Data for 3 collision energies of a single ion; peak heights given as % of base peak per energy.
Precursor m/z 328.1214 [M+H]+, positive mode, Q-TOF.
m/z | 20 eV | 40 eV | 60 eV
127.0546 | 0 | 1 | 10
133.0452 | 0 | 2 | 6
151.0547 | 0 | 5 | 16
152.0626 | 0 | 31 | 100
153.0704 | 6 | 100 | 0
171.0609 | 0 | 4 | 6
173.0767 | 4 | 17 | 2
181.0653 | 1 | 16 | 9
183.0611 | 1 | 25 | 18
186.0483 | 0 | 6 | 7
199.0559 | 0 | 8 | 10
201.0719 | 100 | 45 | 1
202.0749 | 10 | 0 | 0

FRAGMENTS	201.0719 C13H10FO+; 183.0611 C13H8F+; 181.0653 C13H9O+; 173.0767 C12H10F+; 153.0704 C12H9+; 151.0547 C12H7+
FORMULA	C16H14FN5O2
SMILES	O=C(Cn1cnnn1)NCc1ccccc1Oc1ccccc1F
